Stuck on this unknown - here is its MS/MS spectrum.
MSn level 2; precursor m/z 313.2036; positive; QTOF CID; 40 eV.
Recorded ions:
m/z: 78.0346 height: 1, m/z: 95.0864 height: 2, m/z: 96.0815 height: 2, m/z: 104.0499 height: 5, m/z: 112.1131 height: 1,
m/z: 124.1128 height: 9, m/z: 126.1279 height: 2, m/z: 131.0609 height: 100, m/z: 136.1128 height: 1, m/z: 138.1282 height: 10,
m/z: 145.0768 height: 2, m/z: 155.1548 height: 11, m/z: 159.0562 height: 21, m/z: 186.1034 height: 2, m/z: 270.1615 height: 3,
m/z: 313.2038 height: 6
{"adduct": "[M+H]+", "precursor_ion": "C18H25N4O+", "fragments": "159.0562 C9H7N2O+, 155.1548 C9H19N2+, 138.1282 C9H16N+, 131.0609 C8H7N2+, 124.1128 C8H14N+, 104.0499 C7H6N+", "formula": "C18H24N4O", "groups": "amide; secondary amine; pyridine; piperidine; pyrrolidine; pyrazole", "name": "2-{pyrazolo[1,5-a]pyridin-3-yl}-1-[3-(pyrrolidin-2-yl)piperidin-1-yl]ethan-1-one", "smiles": "C1(C2CCCN(C(=O)Cc3cnn4ccccc34)C2)CCCN1"}
